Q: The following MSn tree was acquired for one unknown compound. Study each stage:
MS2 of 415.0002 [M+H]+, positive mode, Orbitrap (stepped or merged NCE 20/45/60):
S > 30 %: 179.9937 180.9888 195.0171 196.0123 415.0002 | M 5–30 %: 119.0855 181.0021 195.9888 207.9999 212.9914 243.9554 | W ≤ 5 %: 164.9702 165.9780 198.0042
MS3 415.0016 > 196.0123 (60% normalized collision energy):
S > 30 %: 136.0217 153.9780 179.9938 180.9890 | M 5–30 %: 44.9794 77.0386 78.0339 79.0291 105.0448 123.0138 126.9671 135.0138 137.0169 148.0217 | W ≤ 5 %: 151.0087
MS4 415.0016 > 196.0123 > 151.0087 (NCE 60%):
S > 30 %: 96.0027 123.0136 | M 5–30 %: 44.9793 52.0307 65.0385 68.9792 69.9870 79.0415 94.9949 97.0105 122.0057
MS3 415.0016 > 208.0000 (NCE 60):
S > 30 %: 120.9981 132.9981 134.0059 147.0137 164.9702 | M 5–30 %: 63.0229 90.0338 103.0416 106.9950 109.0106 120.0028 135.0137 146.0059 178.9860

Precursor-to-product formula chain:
C16H16ClN2O3S3+ -(C8H8ClO3S)-> C8H8N2S2+
From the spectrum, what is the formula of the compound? C16H15ClN2O3S3
Structure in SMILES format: CSc1nc2ccc(S(=O)(=O)NCCOc3ccc(Cl)cc3)cc2s1
Any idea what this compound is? N-[2-(4-chlorophenoxy)ethyl]-2-(methylsulfanyl)-1,3-benzothiazole-6-sulfonamide
